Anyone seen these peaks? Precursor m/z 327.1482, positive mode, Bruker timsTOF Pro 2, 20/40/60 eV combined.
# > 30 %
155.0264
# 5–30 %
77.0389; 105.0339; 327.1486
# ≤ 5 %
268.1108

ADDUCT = [M+H]+
FORMULA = C16H23ClN2O3
RDBE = 6
GROUPS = amide; methoxy; tertiary amine; benzene ring; pyrrolidine; aryl chloride
NAME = 1-[(3-chloro-4-methoxyphenyl)methyl]-2-(methoxymethyl)-N-methylpyrrolidine-2-carboxamide
SMILES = CNC(=O)C1(COC)CCCN1Cc1ccc(OC)c(Cl)c1
